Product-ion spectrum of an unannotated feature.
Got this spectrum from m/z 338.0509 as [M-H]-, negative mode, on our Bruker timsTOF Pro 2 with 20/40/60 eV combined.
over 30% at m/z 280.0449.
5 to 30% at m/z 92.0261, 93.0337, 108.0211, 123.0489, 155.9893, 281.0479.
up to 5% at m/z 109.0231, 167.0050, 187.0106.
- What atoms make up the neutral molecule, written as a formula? C15H14FNO5S
- Assigned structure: Cc1ccc(F)c(NS(=O)(=O)c2ccc(OCC(=O)O)cc2)c1
